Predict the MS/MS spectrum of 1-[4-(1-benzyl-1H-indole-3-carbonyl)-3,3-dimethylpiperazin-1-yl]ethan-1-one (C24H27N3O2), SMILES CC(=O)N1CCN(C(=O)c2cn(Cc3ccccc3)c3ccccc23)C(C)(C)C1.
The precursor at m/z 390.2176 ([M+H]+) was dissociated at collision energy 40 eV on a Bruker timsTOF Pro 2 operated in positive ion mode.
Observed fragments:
91.056 (100%) [C7H7+] 141.103 (4%) [C7H13N2O+] 206.097 (7%) [C15H12N+] 234.092 (95%) [C16H12NO+] 277.135 (7%) [C18H17N2O+]
CCS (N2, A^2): 198.1
